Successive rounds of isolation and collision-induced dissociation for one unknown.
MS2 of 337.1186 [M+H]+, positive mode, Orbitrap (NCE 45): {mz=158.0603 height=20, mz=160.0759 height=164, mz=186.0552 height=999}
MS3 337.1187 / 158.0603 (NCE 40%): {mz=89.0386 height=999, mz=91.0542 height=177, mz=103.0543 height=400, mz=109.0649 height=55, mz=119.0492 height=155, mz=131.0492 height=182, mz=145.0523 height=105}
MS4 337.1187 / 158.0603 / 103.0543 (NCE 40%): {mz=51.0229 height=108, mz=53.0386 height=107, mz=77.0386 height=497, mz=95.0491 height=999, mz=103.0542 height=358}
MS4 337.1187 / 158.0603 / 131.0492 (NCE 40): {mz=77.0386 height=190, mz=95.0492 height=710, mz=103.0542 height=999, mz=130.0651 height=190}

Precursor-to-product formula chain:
C19H17N2O4+, minus C9H9NO3 gives C10H8NO+, minus C2HNO gives C8H7+
C19H17N2O4+, minus C9H9NO3 gives C10H8NO+, minus CHN gives C9H7O+
{"formula": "C19H16N2O4", "smiles": "Cn1cc(C(=O)Nc2ccc3c(c2)OCCO3)c2ccccc2c1=O", "name": "CeMMEC1"}
